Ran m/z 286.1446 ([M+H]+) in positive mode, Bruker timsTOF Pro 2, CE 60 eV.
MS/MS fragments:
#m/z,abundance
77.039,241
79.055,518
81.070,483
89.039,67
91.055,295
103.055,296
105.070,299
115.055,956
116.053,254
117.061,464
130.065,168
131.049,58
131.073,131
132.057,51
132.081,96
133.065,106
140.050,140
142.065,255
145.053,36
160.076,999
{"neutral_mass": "285.1365", "precursor_ion": "C17H20NO3+", "fragments": "160.076 C10H10NO+; 115.055 C9H7+; 79.055 C6H7+", "diagnostic_ions": "91.055 = benzyl/tropylium, 77.039 = phenyl", "formula": "C17H19NO3", "rdbe": "9", "groups": "carboxylic acid, amide, benzene ring", "name": "2-(cyclohex-3-ene-1-carbonyl)-1,2,3,4-tetrahydroisoquinoline-8-carboxylic acid", "smiles": "O=C(O)c1cccc2c1CN(C(=O)C1CC=CCC1)CC2"}
